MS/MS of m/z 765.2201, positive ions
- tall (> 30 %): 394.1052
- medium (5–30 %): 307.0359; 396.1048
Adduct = [2M+Na]+
Formula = C15H21N3O6S
Precursor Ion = C30H42N6NaO12S2+
Fragments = 307.0359 C11H12N2NaO5S+
Groups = aniline nitrogen, sulfonamide, carbamate, benzene ring, morpholine
Smiles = O(C(=O)N1CCOCC1)c1cccc(NS(=O)(=O)N2CCOCC2)c1
Instrument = Bruker timsTOF Pro 2
Collision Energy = 40 eV
Ccs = 260.5
